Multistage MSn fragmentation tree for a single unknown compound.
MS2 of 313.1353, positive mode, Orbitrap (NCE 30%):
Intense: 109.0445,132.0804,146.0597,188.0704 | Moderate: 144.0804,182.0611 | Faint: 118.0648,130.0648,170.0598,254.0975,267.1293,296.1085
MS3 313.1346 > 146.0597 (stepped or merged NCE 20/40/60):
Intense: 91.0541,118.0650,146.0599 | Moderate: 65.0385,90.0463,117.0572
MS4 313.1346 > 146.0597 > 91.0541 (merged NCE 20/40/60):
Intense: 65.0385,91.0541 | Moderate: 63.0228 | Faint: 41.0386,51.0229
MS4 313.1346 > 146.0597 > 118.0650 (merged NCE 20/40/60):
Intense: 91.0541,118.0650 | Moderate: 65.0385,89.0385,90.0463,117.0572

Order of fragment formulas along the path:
C18H18FN2O2+ -(C9H10FNO)-> C9H8NO+ -(C2HNO)-> C7H7+
C18H18FN2O2+ -(C9H10FNO)-> C9H8NO+ -(CO)-> C8H8N+
1. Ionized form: [M+H]+
2. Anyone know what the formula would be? C18H17FN2O2
3. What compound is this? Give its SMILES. O=C(O)C(Cc1c[nH]c2ccccc12)NCc1ccccc1F
4. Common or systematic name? N-(2-fluorobenzyl)tryptophan
